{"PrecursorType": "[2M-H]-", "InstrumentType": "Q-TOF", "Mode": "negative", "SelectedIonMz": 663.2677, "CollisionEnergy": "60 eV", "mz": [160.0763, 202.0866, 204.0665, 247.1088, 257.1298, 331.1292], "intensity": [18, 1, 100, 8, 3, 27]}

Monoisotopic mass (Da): 332.1372
What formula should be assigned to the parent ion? C34H39N4O10-
Which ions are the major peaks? 331.1292 C17H19N2O5-; 257.1298 C15H17N2O2-; 247.1088 C13H15N2O3-; 204.0665 C11H10NO3-; 160.0763 C10H10NO-
Ion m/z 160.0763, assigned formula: C10H10NO-
Give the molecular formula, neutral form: C17H20N2O5
Calc. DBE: 9
Detected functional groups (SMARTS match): carboxylic acid; amide; lactam; benzene ring; morpholine
Structure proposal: O=C(O)CC1CN(C(=O)c2cccc(N3CCCC3=O)c2)CCO1
